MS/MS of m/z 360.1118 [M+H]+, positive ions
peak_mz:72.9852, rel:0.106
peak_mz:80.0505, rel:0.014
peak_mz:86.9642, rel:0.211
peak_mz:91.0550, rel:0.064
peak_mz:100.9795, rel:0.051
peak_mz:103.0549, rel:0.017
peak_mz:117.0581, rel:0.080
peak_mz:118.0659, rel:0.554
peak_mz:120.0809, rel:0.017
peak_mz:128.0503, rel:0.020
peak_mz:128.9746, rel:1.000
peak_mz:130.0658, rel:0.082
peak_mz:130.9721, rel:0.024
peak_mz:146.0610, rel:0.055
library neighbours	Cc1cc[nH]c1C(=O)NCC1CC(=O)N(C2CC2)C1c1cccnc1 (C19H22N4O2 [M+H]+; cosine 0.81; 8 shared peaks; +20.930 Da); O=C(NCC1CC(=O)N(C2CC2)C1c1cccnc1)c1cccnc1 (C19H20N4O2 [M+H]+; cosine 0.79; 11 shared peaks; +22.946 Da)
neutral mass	359.1037
formula	C18H18ClN3O3
smiles	O=C(NCC1CC(=O)N(C2CC2)C1c1cccnc1)c1ccoc1Cl
name	2-chloro-N-{[(2R,3S)-1-cyclopropyl-5-oxo-2-(pyridin-3-yl)pyrrolidin-3-yl]methyl}furan-3-carboxamide
instrument	Bruker timsTOF Pro 2
collision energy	60 eV
ccs	186.2
